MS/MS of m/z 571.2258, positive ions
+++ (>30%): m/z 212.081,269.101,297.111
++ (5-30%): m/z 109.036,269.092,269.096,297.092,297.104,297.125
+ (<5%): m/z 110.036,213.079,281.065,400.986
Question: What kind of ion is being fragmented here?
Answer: [2M+Na]+
Question: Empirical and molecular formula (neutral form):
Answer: C12H14N6O2
Question: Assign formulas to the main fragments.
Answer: 110.036 C4H4N3O+
Question: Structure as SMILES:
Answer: O=C(CCn1nnc(-c2ccccc2)n1)NC(=O)NC
Question: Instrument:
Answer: Bruker timsTOF Pro 2
Question: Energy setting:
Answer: 40 eV
Question: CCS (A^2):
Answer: 220.1
